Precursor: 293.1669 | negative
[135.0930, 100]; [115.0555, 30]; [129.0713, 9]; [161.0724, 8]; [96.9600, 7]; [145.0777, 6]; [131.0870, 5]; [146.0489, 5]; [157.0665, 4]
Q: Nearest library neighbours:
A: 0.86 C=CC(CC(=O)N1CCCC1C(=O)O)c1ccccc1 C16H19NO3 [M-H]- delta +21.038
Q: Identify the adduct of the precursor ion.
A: [M-H]-
Q: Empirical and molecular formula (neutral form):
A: C19H22N2O
Q: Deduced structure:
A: Cc1cc(C)c(NC(=O)C2CC2c2ccccc2C)c(C)n1
Q: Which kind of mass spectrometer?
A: Orbitrap ID-X
Q: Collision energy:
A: NCE 60
